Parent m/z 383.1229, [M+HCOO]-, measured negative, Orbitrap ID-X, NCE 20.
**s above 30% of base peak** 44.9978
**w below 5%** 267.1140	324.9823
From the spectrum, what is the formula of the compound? C17H17F3N2O2
Precursor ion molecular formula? C18H18F3N2O4-
Deduced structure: O=C(c1cnc2ccccc2c1)N1CCCC(O)(C(F)(F)F)CC1
